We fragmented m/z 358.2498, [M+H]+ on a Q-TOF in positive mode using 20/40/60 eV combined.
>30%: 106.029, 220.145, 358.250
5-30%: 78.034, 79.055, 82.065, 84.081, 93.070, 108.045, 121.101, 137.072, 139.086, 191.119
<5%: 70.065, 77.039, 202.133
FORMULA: C21H31N3O2
SMILES: O=C(CCCC1CCCC1)N1CCC(CN(C)C(=O)c2cccnc2)C1
